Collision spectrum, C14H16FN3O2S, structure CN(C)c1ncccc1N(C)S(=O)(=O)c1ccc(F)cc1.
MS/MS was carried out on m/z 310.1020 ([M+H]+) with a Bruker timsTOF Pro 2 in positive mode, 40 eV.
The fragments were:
Minor	151.1109 133.0762 [C8H9N2+] 92.0496 [C6H6N+] 79.0419 [C5H5N+]
Intermediate	136.0871 [C7H10N3+] 121.0762 [C7H9N2+] 120.0672 [C7H8N2+] 119.0605 [C7H7N2+] 107.0606 [C6H7N2+] 105.0575 [C7H7N+]
Dominant	122.0842 [C7H10N2+] 93.0575
CCS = 164.1
